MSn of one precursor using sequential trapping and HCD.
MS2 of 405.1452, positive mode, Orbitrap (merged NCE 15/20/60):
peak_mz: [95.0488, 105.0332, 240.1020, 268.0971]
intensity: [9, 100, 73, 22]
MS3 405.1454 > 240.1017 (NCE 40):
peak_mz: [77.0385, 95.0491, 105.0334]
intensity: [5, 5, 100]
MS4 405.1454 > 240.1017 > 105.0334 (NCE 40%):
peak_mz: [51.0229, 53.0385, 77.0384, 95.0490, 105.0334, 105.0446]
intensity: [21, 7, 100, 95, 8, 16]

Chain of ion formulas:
C23H21N2O5+ -(C8H7NO3)-> C15H14NO2+ -(C8H9NO)-> C7H5O+
ADDUCT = [M+H]+
FORMULA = C23H20N2O5
SMILES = O=C(O)c1ccc(NC(=O)C(Cc2ccc(O)cc2)NC(=O)c2ccccc2)cc1
NAME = bentiromide
